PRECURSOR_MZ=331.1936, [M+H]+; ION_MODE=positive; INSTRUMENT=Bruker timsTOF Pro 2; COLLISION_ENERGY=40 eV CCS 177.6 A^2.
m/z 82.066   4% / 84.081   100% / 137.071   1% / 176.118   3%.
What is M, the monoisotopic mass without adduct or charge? 330.1856. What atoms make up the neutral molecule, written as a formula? C18H23FN4O. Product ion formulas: 176.118 C10H14N3+, 84.081 C5H10N+, 82.066 C5H8N+. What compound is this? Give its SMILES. CN1CCCC1C(=O)N1CCN(Cc2ccc(F)cc2C#N)CC1.
